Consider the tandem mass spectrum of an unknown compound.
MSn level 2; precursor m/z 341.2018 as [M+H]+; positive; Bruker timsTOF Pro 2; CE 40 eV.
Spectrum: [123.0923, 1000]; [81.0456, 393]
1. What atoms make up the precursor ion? C16H29N4O2S+
2. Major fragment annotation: 123.0923 C7H11N2+, 81.0456 C4H5N2+
3. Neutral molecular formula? C16H28N4O2S
4. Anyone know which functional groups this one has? tertiary amine, sulfonamide, pyrazole
5. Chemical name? 1-[(1-methylcyclopropyl)sulfonyl]-4-[(1-propyl-1H-pyrazol-4-yl)methyl]-1,4-diazepane
6. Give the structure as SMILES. CCCn1cc(CN2CCCN(S(=O)(=O)C3(C)CC3)CC2)cn1
